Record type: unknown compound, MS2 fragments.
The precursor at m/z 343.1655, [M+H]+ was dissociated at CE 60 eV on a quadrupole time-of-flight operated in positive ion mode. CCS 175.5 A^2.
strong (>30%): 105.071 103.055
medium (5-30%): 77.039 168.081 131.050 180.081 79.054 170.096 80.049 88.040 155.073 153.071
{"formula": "C19H22N2O4", "groups": "carboxylic acid, amide, benzene ring, morpholine", "smiles": "O=C(O)CC1CN(C(=O)c2cccn2CCc2ccccc2)CCO1"}
